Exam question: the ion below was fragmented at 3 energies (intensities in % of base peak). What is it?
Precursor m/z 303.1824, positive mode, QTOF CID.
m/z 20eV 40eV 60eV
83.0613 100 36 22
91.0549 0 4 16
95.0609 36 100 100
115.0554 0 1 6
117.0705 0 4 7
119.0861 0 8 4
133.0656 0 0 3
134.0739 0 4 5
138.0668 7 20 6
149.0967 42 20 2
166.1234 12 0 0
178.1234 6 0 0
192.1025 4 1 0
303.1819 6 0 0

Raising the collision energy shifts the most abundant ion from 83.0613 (C4H7N2+) to 95.0609 (C5H7N2+).
Adduct: [M+H]+
Fragments: 166.1234 C10H16NO+, 149.0967 C10H13O+, 138.0668 C6H8N3O+, 95.0609 C5H7N2+, 91.0549 C7H7+, 83.0613 C4H7N2+
Formula: C16H22N4O2
Smiles: COc1cc(CCNC(=O)NCc2cnn(C)c2)ccc1C
